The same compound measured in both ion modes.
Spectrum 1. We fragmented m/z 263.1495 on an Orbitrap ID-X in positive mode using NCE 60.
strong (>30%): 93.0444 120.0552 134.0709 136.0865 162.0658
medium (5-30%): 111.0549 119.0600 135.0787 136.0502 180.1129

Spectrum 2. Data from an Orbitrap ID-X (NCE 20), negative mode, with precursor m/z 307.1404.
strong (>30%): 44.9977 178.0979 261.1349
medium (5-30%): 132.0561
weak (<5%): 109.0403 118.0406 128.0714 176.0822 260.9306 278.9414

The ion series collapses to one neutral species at 262.1422 from 263.1495 as [M+H]+, 262.1422 from 307.1404 as [M+HCOO]-.
MolecularFormula: C13H18N4O2. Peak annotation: from the [M+HCOO]- precursor, 261.1349 C13H17N4O2-; 178.0979 C9H12N3O-; 132.0561 C7H6N3-. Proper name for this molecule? 3-cyclopropyl-1-[2-(morpholin-4-yl)pyridin-3-yl]urea. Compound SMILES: O=C(Nc1cccnc1N1CCOCC1)NC1CC1.
